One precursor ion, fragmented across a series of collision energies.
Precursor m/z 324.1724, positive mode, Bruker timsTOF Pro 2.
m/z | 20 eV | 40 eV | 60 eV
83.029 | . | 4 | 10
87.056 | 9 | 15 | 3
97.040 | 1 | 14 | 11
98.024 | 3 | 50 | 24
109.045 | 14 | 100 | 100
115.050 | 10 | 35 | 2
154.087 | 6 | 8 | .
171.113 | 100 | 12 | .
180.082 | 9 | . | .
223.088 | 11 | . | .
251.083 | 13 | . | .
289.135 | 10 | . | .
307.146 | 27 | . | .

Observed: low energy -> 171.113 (C8H15N2O2+) base peak; high energy -> 109.045 (C7H6F+) base peak.
1. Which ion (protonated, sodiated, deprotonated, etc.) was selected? [M+H]+
2. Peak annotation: 307.146 C16H20FN2O3+, 289.135 C16H18FN2O2+, 251.083 C12H12FN2O3+, 223.088 C11H12FN2O2+, 171.113 C8H15N2O2+, 115.050 C4H7N2O2+, 109.045 C7H6F+, 98.024 C4H4NO2+
3. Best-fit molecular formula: C16H22FN3O3
4. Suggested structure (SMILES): CCC(C)NC(=O)C(CC(N)=O)NC(=O)Cc1cccc(F)c1
